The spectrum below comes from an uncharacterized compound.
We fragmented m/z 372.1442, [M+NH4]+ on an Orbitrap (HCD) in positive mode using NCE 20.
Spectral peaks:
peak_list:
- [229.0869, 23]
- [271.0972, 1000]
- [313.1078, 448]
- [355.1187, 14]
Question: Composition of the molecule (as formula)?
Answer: C20H18O6
Question: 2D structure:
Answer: CC(=O)Oc1ccc(C=Cc2cc(OC(C)=O)cc(OC(C)=O)c2)cc1
Question: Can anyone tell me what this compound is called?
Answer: triacetylresveratrol
